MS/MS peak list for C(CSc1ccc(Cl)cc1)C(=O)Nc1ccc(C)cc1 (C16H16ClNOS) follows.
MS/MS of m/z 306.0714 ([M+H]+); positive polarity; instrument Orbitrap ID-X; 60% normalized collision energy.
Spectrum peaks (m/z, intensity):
(44.979, 0.19) CHS+, (91.054, 0.06) C7H7+, (93.057, 0.14) C6H7N+, (106.065, 0.15) C7H8N+, (108.080, 0.66) C7H10N+, (134.018, 0.08) C8H6S+, (136.034, 0.15) C8H8S+, (142.971, 1.00) C6H4ClS+, (156.987, 0.26) C7H6ClS+, (171.003, 0.06) C8H8ClS+
